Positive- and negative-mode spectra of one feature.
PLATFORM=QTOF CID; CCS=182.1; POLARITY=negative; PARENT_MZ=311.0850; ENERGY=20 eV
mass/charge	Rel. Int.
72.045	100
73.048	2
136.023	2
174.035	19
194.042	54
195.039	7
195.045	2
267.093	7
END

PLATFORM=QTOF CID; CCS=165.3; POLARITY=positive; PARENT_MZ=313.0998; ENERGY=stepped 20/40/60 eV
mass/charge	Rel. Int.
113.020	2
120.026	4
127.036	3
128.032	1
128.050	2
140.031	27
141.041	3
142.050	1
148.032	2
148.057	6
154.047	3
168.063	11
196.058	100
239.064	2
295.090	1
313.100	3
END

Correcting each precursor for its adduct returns 312.0923 from 311.0850 as [M-H]-, 312.0925 from 313.0998 as [M+H]+.
Formula	C14H14F2N2O4
Fragments	from the [M+H]+ precursor, 196.058 C10H8F2NO+; 168.063 C9H8F2N+; 141.041 C6H7NO3+; 140.031 C7H4F2N+
Smiles	CC(C(=O)O)C(=O)NC1CC(=O)N(c2c(F)cccc2F)C1
